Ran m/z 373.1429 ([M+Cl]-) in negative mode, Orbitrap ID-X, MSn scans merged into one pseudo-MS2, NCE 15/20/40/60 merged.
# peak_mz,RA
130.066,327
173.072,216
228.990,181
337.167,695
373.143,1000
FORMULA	C19H22N4O2
PRECURSOR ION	C19H22ClN4O2-
SMILES	Cc1ccc2[nH]c(C(=O)NC3CCCc4c3cnn4CCO)cc2c1
